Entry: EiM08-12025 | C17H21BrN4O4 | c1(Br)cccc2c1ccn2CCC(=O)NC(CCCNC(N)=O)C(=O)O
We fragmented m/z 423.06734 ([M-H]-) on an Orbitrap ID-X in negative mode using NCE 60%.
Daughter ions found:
>30%	78.91823 [Br-] 131.08189 [C5H11N2O2-] 193.96037 [C8H5BrN-]
5-30%	41.99797 [CNO-] 83.06082 [C4H7N2-] 141.10269 [C7H13N2O-] 185.09244 [C8H13N2O3-]
<5%	70.02917 [C3H4NO-] 85.07647 [C4H9N2-] 124.07616 [C7H10NO-]
